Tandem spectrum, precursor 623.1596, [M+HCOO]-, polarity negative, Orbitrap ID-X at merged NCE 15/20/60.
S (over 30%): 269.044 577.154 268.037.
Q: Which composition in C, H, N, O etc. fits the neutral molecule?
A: C27H30O14
Q: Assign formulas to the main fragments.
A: 577.154 C27H29O14-, 269.044 C15H9O5-, 268.037 C15H8O5-
Q: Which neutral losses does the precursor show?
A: CH2O2 (formic acid from the adduct) to 577.154
Q: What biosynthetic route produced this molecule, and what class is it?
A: Shikimates and Phenylpropanoids > Flavonoids
Q: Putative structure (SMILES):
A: CC1OC(OC2C(Oc3cc(O)c4c(=O)cc(-c5ccc(O)cc5)oc4c3)OC(CO)C(O)C2O)C(O)C(O)C1O
Q: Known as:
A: Rhoifolin
Q: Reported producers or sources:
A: Vicia faba, Citrus maxima, Trachelospermum jasminoides and 16 more
